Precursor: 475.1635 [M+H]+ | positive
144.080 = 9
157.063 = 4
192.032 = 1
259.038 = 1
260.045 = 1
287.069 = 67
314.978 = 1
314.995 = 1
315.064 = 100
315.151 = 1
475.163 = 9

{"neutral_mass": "474.1571", "candidate_formulas": "C23H19FN8O3 (-0.4 ppm), C15H29ClFN6O6P (+0.7 ppm), C25H23ClN6O2 (-1.9 ppm); 164 CHNOPSFCl formulas within 5 ppm", "formula": "C25H23ClN6O2", "fragments": "315.064 C15H12ClN4O2+; 287.069 C14H12ClN4O+; 144.080 C10H10N+", "groups": "amide, benzene ring, indole, aryl chloride", "name": "4-[7-(4-CHLOROPHENYL)-8-OXO-7H,8H-[1,2,4]TRIAZOLO[4,3-A]PYRAZIN-3-YL]-N-[2-(1H-INDOL-3-YL)ETHYL]BUTANAMIDE", "smiles": "O=C(CCCc1nnc2c(=O)n(-c3ccc(Cl)cc3)ccn12)NCCc1c[nH]c2ccccc12", "instrument": "Orbitrap ID-X", "collision_energy": "NCE 20/30/60 merged"}
